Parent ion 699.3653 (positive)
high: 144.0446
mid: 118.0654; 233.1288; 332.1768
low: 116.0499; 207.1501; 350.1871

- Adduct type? [2M+H]+
- Formula: C21H23N3O2
- Annotated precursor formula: C42H47N6O4+
- Major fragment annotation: 332.1768 C21H22N3O+, 233.1288 C13H17N2O2+, 144.0446 C9H6NO+
- RDBE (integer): 12
- What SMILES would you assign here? Cc1ccc(NC(=O)c2cccc3cc[nH]c23)cc1NC(=O)C(C)(C)C
- Which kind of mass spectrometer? Bruker timsTOF Pro 2
- CE: 60 eV
- Collision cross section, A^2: 251.2
